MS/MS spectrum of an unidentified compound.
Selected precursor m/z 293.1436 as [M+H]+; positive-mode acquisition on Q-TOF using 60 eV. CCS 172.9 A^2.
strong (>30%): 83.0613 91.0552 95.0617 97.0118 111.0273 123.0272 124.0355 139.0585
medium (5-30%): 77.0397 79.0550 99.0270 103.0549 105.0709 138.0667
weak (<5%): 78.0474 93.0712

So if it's [M+H]+, the molecule itself is 293.1436 - 1.0073 = 292.1363 Da.
24 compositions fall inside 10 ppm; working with C14H20N4OS (+1.9 ppm; RDBE 7).
Fragment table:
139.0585 C8H11S+, loss of C6H10N4O
138.0667 C6H8N3O+, loss of C8H13NS
124.0355 C7H8S+, loss of C7H13N4O
123.0272 C7H7S+, loss of C7H14N4O
111.0273 C6H7S+, loss of C8H14N4O
99.0270 C5H7S+, loss of C9H14N4O
97.0118 C5H5S+, loss of C9H16N4O
95.0617 C5H7N2+, loss of C9H14N2OS
83.0613 C4H7N2+, loss of C10H14N2OS
Explained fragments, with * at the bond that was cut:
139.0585 *C(C)c1cc(C)sc1C
138.0667 *C(=O)NCc1c[nH]nc1C
111.0273 *c1cc(C)sc1C
95.0617 *Cc1c[nH]nc1C
Answer: 1-[1-(2,5-dimethylthiophen-3-yl)ethyl]-3-[(3-methyl-1H-pyrazol-4-yl)methyl]urea; C14H20N4OS; Cc1cc(C(C)NC(=O)NCc2c[nH]nc2C)c(C)s1
